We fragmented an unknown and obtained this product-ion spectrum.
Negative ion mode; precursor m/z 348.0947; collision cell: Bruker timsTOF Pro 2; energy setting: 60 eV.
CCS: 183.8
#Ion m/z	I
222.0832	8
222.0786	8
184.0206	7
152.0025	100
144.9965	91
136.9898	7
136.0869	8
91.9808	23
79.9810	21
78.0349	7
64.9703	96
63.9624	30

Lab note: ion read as [M-H]-, so M = 348.0947 + 1.0073 = 349.1020 Da.
Taking C14H21ClFN3O2S from the 85 candidates at 10 ppm (-2.1 ppm error, RDBE 5).
MS2 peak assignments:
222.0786 C11H13ClN3-, loss of C3H7FO2S
144.9965 C5H3ClFN2-, loss of C9H17NO2S
136.9898 C6H2ClN2-, loss of C8H18FNO2S
91.9808 CH2NO2S-, loss of C13H18ClFN2
79.9810 H2NO2S-, loss of C14H18ClFN2
78.0349 C5H4N-, loss of C9H16ClFN2O2S
64.9703 HO2S-, loss of C14H19ClFN3
63.9624 O2S-, loss of C14H20ClFN3
Matched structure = N-{[1-(5-chloro-3-fluoropyridin-2-yl)piperidin-3-yl]methyl}propane-2-sulfonamide, C14H21ClFN3O2S, CC(C)S(=O)(=O)NCC1CCCN(c2ncc(Cl)cc2F)C1
Closely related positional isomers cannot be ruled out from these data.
